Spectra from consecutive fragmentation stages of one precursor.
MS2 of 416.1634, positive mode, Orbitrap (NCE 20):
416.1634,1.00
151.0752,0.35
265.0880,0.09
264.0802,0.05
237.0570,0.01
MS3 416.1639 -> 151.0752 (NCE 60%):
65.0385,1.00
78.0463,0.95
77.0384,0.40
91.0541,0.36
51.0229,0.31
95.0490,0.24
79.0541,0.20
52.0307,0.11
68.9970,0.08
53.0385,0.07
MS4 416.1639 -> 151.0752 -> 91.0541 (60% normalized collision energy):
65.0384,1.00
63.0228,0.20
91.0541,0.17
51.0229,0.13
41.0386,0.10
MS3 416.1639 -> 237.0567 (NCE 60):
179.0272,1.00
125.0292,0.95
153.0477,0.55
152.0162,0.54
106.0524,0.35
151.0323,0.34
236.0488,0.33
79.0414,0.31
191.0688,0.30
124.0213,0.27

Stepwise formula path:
C21H26N3O4S+ -(C12H15N3O2S)-> C9H11O2+ -(C2H4O2)-> C7H7+
C21H26N3O4S+ -(C11H15O2)-> C10H11N3O2S+
{"adduct": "[M+H]+", "formula": "C21H25N3O4S", "smiles": "S(Cc1cc(OC)cc(OC)c1)c1c(CCC)cnc2c1c(=O)n(C)c(=O)n2C"}
